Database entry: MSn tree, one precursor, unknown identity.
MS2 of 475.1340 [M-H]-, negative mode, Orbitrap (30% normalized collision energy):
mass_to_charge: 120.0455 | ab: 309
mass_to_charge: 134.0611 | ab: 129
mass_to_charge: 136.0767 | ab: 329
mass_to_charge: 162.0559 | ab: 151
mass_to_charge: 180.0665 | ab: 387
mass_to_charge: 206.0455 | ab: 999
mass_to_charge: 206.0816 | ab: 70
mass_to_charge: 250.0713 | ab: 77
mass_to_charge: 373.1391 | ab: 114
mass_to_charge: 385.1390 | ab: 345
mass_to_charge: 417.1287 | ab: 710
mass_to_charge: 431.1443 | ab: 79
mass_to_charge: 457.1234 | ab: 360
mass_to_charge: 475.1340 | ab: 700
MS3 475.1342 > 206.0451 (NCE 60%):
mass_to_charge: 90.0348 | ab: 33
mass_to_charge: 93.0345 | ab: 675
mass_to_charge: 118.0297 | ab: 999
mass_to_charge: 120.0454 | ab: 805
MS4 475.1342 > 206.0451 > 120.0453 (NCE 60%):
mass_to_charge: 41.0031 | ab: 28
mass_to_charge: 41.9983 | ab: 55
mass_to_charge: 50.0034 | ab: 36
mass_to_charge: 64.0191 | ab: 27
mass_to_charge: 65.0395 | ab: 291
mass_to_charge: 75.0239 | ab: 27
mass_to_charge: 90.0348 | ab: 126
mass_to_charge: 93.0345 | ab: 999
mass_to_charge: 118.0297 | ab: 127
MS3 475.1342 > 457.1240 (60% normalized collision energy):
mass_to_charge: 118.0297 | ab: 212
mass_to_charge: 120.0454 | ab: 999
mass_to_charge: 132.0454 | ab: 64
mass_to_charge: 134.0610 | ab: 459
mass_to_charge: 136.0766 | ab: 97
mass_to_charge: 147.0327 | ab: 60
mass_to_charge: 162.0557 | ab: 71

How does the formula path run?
C22H23N2O10- -(C12H15NO6)-> C10H8NO4- -(C3H2O3)-> C7H6NO-
C22H23N2O10- -(H2O)-> C22H21N2O9-
Best-fit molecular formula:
C22H24N2O10
Chemical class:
Tetracarboxylic acids and derivatives
Translate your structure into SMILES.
O=C(O)CN(CC(=O)O)c1ccccc1OCCOc1ccccc1N(CC(=O)O)CC(=O)O
Assigned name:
BAPTA
